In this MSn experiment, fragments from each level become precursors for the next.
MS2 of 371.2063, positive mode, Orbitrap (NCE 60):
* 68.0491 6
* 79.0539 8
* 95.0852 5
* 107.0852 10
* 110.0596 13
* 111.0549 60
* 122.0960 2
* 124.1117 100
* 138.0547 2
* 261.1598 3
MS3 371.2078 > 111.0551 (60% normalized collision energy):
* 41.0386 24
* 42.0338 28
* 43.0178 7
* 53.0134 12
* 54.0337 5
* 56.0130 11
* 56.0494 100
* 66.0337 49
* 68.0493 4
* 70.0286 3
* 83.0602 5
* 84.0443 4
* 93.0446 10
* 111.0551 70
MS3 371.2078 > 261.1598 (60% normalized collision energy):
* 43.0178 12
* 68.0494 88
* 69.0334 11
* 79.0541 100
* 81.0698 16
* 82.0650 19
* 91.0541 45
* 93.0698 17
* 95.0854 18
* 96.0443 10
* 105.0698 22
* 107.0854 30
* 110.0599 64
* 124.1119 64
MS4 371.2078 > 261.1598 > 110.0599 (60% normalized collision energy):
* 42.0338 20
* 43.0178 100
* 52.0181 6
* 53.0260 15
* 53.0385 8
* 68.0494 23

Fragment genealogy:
C20H27N4O3+ -(C15H20N2O2)-> C5H7N2O+
C20H27N4O3+ -(C5H6N2O)-> C15H21N2O2+ -(C9H13NO)-> C6H8NO+
Ion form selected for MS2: [M+H]+
Neutral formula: C20H26N4O3
Write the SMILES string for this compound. Cc1cnc(OCC23CCCC2CN(C(=O)Cc2c(C)noc2C)C3)nc1
